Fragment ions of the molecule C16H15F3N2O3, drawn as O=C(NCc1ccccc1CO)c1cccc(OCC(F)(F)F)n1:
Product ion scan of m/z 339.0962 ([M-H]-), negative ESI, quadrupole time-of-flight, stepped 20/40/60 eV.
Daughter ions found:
+++ [30-100%]: 251.0821 [C15H11N2O2-], 319.0898 [C16H13F2N2O3-], 339.0962 [C16H14F3N2O3-], 136.0212
++ [5-30%]: 223.0871 [C14H11N2O-], 116.0506 [C8H6N-], 144.0462, 321.0852 [C16H12F3N2O2-]
